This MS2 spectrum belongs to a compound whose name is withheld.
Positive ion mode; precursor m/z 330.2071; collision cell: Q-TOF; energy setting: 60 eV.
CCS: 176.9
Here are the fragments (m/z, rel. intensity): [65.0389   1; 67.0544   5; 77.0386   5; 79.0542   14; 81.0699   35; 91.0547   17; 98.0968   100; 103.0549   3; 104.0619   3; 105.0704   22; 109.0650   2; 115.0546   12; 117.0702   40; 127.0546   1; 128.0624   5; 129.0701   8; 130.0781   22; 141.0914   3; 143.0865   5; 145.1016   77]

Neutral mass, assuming [M+H]+: 330.2071 - 1.0073 = 329.1998 Da.
Elemental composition C20H27NO3 (+2.2 ppm, RDBE 8), picked from 18 formulas within 10 ppm.
So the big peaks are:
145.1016 C11H13+, loss of C9H15NO3
130.0781 C10H10+, loss of C10H18NO3
117.0702 C9H9+, loss of C11H19NO3
105.0704 C8H9+, loss of C12H19NO3
98.0968 C6H12N+, loss of C14H16O3
91.0547 C7H7+, loss of C13H21NO3; benzyl/tropylium
81.0699 C6H9+, loss of C14H19NO3
Cleavage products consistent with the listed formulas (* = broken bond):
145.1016 *Cc1ccc2c(c1)CCCC2
130.0781 *c1ccc2c(c1)CCCC2
98.0968 *NC1(*)CCCCC1
81.0699 *C1(*)CCCCC1
Annotated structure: methyl 1-[2-(5,6,7,8-tetrahydronaphthalen-2-yl)acetamido]cyclohexane-1-carboxylate (C20H27NO3), COC(=O)C1(NC(=O)Cc2ccc3c(c2)CCCC3)CCCCC1
